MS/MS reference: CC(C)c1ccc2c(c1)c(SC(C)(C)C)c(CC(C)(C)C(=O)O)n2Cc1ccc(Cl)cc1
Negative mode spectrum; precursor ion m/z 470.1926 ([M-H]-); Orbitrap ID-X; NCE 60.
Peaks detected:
89.043:13 136.044:2 202.069:4 215.077:3 258.131:100 284.110:8 324.061:3 347.107:4 366.107:3 368.123:11 380.087:8
